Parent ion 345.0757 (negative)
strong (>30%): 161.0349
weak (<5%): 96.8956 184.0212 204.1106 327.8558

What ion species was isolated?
[M-H]-
What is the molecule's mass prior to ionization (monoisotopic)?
346.0833
Deduce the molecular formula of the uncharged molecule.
C16H15ClN4O3
Annotate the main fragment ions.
161.0349 C8H5N2O2-
Which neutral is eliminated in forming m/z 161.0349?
C8H9ClN2O
Common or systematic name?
6-chloro-4-(2-oxo-2-{1H,4H,5H,6H,7H-pyrazolo[3,4-c]pyridin-6-yl}ethyl)-3,4-dihydro-2H-1,4-benzoxazin-3-one
What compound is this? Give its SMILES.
c12cn[nH]c1CN(C(=O)CN1C(=O)COc3ccc(Cl)cc31)CC2
MS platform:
Bruker timsTOF Pro 2
Collision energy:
60 eV
Collision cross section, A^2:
197.8
